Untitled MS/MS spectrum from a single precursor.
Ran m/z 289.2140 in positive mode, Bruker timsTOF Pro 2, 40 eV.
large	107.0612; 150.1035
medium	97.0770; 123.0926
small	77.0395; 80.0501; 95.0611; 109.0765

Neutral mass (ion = [M+H]+): 289.2140 - 1.0073 = 288.2067 Da.
Formula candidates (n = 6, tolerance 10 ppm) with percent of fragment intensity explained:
C15H24N6 +1.7 ppm, 100%
C12H25FN6O -2.3 ppm, 19%
C14H29ClN4 -4.7 ppm, 3%
C14H28N2O4 +6.3 ppm, 3%
Fragments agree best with C15H24N6, which has 7 rings plus double bonds and a +1.7 ppm error.
Consistent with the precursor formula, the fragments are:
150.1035 C8H12N3+, loss of C7H13N3
123.0926 C7H11N2+, loss of C8H14N4
107.0612 C6H7N2+, loss of C9H18N4
97.0770 C5H9N2+, loss of C10H16N4
95.0611 C5H7N2+, loss of C10H18N4
Annotation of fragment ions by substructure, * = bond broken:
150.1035 *Cc1cnn2c1CN(C)CC2
123.0926 *C(C)c1nccn1CC
97.0770 *c1nccn1CC
95.0611 *c1nccn1CC
Record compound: [1-(1-ethyl-1H-imidazol-2-yl)ethyl]({5-methyl-4H,5H,6H,7H-pyrazolo[1,5-a]pyrazin-3-yl}methyl)amine [C15H24N6] CCn1ccnc1C(C)NCc1cnn2c1CN(C)CC2
